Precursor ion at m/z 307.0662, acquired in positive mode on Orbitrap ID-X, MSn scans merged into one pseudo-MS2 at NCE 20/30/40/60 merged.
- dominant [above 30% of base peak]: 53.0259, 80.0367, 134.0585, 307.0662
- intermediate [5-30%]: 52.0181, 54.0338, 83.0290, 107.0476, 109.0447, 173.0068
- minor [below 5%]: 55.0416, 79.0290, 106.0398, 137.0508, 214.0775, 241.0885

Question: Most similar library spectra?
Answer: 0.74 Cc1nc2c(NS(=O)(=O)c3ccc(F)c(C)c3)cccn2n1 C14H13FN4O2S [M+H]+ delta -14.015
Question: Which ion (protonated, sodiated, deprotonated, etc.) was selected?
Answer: [M+H]+
Question: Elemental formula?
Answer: C13H11FN4O2S
Question: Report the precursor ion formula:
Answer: C13H12FN4O2S+
Question: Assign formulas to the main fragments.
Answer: 173.0068 C7H6FO2S+; 134.0585 C6H6N4+; 109.0447 C7H6F+
Question: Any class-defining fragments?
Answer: 109.0447 = fluorobenzyl
Question: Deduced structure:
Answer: Cc1cc(S(=O)(=O)Nc2cccn3cnnc23)ccc1F
Question: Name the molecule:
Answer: 4-FLUORO-3-METHYL-N-{[1,2,4]TRIAZOLO[4,3-A]PYRIDIN-8-YL}BENZENE-1-SULFONAMIDE
